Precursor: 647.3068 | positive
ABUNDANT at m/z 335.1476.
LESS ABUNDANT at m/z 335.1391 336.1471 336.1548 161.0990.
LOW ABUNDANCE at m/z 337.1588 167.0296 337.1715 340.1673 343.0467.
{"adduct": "[2M+Na]+", "formula": "C17H20N4O2", "fragments": "335.1476 C17H20N4NaO2+", "smiles": "CCNC(=O)c1ccc(N2CC(CO)(c3ccccc3)C2)nn1", "instrument": "Bruker timsTOF Pro 2", "collision_energy": "stepped 20/40/60 eV", "ccs": "261.1"}
